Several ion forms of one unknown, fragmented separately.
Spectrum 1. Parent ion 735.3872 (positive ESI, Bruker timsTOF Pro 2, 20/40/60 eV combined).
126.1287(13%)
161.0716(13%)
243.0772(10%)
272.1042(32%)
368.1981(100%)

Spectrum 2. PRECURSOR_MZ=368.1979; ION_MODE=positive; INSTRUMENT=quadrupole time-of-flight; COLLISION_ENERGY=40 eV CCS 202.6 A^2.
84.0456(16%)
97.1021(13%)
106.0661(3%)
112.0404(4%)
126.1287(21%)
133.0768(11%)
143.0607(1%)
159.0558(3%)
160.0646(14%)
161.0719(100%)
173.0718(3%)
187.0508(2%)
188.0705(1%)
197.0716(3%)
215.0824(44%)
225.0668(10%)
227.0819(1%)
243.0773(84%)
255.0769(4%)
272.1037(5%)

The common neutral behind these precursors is 367.1900 from 735.3872 as [2M+H]+; 367.1906 from 368.1979 as [M+H]+.
Q: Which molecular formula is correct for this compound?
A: C21H25N3O3
Q: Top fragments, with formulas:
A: from the [M+H]+ precursor, 243.0773 C13H11N2O3+, 215.0824 C12H11N2O2+, 161.0719 C9H9N2O+, 126.1287 C8H16N+, 84.0456 C4H6NO+
Q: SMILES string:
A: CC1CCC(N2CC(C(=O)Nc3ccc(-c4cnco4)cc3)CC2=O)CC1
Q: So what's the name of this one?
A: 1-(4-methylcyclohexyl)-N-[4-(1,3-oxazol-5-yl)phenyl]-5-oxopyrrolidine-3-carboxamide
